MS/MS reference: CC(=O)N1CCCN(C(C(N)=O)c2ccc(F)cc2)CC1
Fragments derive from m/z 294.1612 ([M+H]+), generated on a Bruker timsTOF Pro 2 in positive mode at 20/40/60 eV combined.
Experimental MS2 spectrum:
84.081 4
97.045 23
100.076 8
101.108 2
109.045 8
112.076 4
124.056 100
126.092 6
141.102 5
143.119 10
152.051 24
164.088 4
207.130 7
249.140 42
252.152 3
294.162 46
